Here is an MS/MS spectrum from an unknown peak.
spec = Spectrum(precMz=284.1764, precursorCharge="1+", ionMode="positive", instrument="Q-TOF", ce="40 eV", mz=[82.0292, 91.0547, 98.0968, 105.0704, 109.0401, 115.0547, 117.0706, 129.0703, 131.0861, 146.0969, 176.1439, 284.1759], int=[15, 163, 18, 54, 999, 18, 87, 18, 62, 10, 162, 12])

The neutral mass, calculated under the [M+H]+ assumption, is 284.1764 - 1.0073 = 283.1691 Da.
Within 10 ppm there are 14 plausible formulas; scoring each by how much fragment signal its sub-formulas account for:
C14H22FN3O2 -1.7 ppm, 98%
C17H21N3O +2.3 ppm, 100%
C10H18FN9 +7.8 ppm, 37%
C14H25N3OS -9.6 ppm, 98%
Looks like C17H21N3O is the answer: fragments fit, +2.3 ppm, RDBE 9.
Main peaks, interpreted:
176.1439 C12H18N+, loss of C5H4N2O
131.0861 C10H11+, loss of C7H11N3O
117.0706 C9H9+, loss of C8H13N3O
109.0401 C5H5N2O+, loss of C12H17N
105.0704 C8H9+, loss of C9H13N3O
91.0547 C7H7+, loss of C10H15N3O; benzyl/tropylium
Rough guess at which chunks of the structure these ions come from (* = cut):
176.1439 *N1CCCC(c2ccccc2)CC1
109.0401 *C(=O)c1cn[nH]c1C
91.0547 *C(*)c1ccccc1
Final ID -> Cc1[nH]ncc1C(=O)N1CCCC(c2ccccc2)CC1 | C17H21N3O
